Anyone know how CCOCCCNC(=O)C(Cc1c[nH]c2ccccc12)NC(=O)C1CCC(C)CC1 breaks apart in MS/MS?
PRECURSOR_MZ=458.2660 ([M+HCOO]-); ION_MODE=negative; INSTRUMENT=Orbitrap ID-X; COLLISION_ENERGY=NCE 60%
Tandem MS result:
41.998,2.1 [CNO-] 44.998,16.3 73.040,19.4 113.071,28.1 131.082,56.9 140.107,3.8 [C8H14NO-] 142.065,6.6 [C10H8N-] 152.107,7.8 [C9H14NO-] 154.123,4.7 [C9H16NO-] 159.113,100.0 [C7H15N2O2-] 178.110,2.2 180.102,12.5 [C10H14NO2-] 197.128,6.8 [C10H17N2O2-] 237.159,5.0 [C13H21N2O2-] 255.170,2.9 [C13H23N2O3-] 283.201,14.7 [C15H27N2O3-]
